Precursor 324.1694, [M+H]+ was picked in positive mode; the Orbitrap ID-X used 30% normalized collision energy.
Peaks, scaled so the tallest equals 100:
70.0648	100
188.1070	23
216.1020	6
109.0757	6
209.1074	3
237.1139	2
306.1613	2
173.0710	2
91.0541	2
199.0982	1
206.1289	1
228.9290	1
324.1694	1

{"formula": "C19H21N3O2", "smiles": "Cc1cccc(NC(=O)C2CCCN2C(=O)Cc2ccccc2)n1"}
